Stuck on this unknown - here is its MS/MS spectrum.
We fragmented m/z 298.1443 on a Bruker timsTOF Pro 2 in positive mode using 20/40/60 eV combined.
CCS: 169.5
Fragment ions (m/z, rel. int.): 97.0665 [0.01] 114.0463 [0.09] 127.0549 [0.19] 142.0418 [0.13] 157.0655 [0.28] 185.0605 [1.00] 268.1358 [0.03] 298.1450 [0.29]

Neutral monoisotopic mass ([M+H-NH3]+): 298.1443 + 16.0193 = 314.1636 Da
We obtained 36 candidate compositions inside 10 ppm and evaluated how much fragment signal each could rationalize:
C9H24FN6O3P +1.3 ppm, 85%
C18H22N2O3 +1.7 ppm, 92%
C8H20F2N8O3 +3.0 ppm, 85%
C9H27N6O2PS -5.8 ppm, 85%
C11H19FN8O2 +6.6 ppm, 92%
Rather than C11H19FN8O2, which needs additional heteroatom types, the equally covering C18H22N2O3 is selected (+1.7 ppm, RDBE 9).
Working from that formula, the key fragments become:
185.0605 C12H9O2+, loss of C6H11NO
157.0655 C11H9O+, loss of C7H11NO2
142.0418 C10H6O+, loss of C8H14NO2
127.0549 C10H7+, loss of C8H13NO3
114.0463 C9H6+, loss of C9H14NO3
Each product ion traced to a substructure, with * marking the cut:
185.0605 *C(=O)c1ccc(OC)c2ccccc12
157.0655 *c1ccc(OC)c2ccccc12
142.0418 *Oc1ccc(*)c2ccccc12
127.0549 *c1ccc(*)c2ccccc12
Our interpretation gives N-[(4-aminooxan-4-yl)methyl]-4-methoxynaphthalene-1-carboxamide (C18H22N2O3): COc1ccc(C(=O)NCC2(N)CCOCC2)c2ccccc12
